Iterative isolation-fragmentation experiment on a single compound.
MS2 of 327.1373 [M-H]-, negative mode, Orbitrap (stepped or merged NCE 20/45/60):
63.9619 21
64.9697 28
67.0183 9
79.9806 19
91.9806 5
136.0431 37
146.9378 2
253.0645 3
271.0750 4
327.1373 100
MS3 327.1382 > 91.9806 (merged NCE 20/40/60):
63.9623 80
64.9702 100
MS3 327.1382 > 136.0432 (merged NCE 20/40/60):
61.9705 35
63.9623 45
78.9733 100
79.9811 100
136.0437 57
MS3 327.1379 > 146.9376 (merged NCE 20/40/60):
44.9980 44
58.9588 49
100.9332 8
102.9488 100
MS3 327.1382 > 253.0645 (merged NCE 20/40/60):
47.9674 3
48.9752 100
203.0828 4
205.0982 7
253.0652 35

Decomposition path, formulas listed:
C15H23N2O4S- -(C14H21NO2)-> CH2NO2S-
C15H23N2O4S- -(C11H13NO2)-> C4H10NO2S-
C15H23N2O4S- -(C4H10O)-> C11H13N2O3S-
- Neutral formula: C15H24N2O4S
- Give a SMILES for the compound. CCCCS(=O)(=O)NCC1CCN(C(=O)c2ccoc2)CC1
